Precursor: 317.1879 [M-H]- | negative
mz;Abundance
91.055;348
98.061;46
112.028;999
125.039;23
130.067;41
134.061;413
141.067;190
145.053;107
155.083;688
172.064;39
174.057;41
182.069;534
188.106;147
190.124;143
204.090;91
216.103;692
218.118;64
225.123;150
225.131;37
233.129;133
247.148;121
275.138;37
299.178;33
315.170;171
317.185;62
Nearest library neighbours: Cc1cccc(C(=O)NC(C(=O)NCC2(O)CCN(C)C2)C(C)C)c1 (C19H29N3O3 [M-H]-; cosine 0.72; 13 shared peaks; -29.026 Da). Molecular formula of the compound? C18H26N2O3. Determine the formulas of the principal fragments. 216.103 C13H14NO2-, 182.069 C8H10N2O3-, 155.083 C7H11N2O2-, 134.061 C8H8NO-, 91.055 C7H7-. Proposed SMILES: Cc1ccccc1C(=O)NC(C(=O)NCC(O)C1CC1)C(C)C. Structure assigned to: N-(2-cyclopropyl-2-hydroxyethyl)-3-methyl-2-[(2-methylphenyl)formamido]butanamide. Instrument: Bruker timsTOF Pro 2. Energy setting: 40 eV. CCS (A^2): 180.6.
